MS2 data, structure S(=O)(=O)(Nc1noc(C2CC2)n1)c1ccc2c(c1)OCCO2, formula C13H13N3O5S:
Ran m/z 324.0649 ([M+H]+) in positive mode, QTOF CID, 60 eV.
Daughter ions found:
1) 77.039 [10]
2) 79.019 [11]
3) 94.029 [4]
4) 107.013 [100]
5) 108.056 [3]
6) 135.045 [20]
7) 136.051 [22]
8) 163.050 [2]
9) 164.046 [4]
